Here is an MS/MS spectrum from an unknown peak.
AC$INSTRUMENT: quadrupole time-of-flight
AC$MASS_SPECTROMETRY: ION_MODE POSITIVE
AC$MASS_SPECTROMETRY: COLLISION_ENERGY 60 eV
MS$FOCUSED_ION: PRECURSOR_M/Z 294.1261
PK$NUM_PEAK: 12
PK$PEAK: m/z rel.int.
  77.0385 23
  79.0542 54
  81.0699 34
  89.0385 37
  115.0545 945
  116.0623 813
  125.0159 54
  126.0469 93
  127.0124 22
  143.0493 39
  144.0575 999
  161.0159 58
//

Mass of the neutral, [M+H]+ basis: 294.1261 - 1.0073 = 293.1188 Da
Of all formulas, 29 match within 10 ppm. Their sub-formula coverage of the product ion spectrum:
C16H20ClNO2 +1.9 ppm, 99%
C15H20NO3P +2.5 ppm, 99%
C14H16FN3O3 +4.3 ppm, 98%
Both C16H20ClNO2 and C15H20NO3P account for the product ions equally. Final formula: C16H20ClNO2 (+1.9 ppm, RDBE 7).
Going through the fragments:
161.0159 C10H6Cl+, loss of C6H15NO2
143.0493 C10H7O+, loss of C6H14ClNO
126.0469 C10H6+, loss of C6H15ClNO2
125.0159 C7H6Cl+, loss of C9H15NO2; chlorobenzyl
116.0623 C9H8+, loss of C7H13ClNO2
115.0545 C9H7+, loss of C7H14ClNO2
79.0542 C6H7+, loss of C10H14ClNO2
What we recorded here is 2-(4-chlorophenyl)-N-[2-(oxolan-2-yl)ethyl]cyclopropane-1-carboxamide, with formula C16H20ClNO2 and SMILES O=C(NCCC1CCCO1)C1CC1c1ccc(Cl)cc1.
Stereochemistry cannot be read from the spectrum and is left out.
